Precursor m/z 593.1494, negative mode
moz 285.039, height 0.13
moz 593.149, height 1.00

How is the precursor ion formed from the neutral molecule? [M-H]-
Formula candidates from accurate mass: C18H31N10O7PS2 (+1.8 ppm), C15H35ClF3N8O5PS2 (+2.8 ppm), C27H30O15 (-3.0 ppm); 452 CHNOPSFCl formulas within 5 ppm
Suggest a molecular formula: C27H30O15
What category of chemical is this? Phenylpropanoids and polyketides > Flavonoids > Flavonoid glycosides
Identify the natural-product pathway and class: Shikimates and Phenylpropanoids / Flavonoids / Flavonols
Compound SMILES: c1(O)cc(O)cc2oc(-c3ccc(O)cc3)c(OC3OC(COC4OC(C)C(O)C(O)C4O)C(O)C(O)C3O)c(=O)c12
What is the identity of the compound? Nicotiflorin
Documented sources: Ginkgo biloba, Camellia sinensis, among others
Instrument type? Orbitrap ID-X
Energy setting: NCE 20
